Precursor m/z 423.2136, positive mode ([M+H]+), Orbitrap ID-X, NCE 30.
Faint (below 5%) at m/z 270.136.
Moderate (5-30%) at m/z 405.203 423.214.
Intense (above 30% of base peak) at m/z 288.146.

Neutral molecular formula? C22H26N6O3
Major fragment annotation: 405.203 C22H25N6O2+; 270.136 C14H16N5O+
Deduced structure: n1cn(-c2cc(N3CCCC(C)C3)ncn2)cc1C(=O)Nc1ccc(OC)cc1OC
Name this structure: N-(2,4-DIMETHOXYPHENYL)-1-[6-(3-METHYLPIPERIDIN-1-YL)PYRIMIDIN-4-YL]-1H-IMIDAZOLE-4-CARBOXAMIDE
